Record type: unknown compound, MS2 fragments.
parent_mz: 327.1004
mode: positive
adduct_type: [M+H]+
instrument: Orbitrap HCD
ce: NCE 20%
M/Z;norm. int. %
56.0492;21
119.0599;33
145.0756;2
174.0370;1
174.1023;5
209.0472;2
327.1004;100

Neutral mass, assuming [M+H]+: 327.1004 - 1.0073 = 326.0931 Da.
formula_candidates=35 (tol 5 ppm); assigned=C17H15ClN4O; error=-1.0 ppm; rdbe=12
Assign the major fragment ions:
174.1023 C10H12N3+, loss of C7H4ClNO
119.0599 C7H7N2+, loss of C10H9ClN2O
56.0492 C3H6N+, loss of C14H10ClN3O
Interpreted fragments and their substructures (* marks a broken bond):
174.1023 *N1CC(n2cnc3ccccc32)C1
119.0599 *n1cnc2ccccc21
56.0492 *C1CN(*)C1
Correct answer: O=C(Nc1cccc(Cl)c1)N1CC(n2cnc3ccccc32)C1 with formula C17H15ClN4O
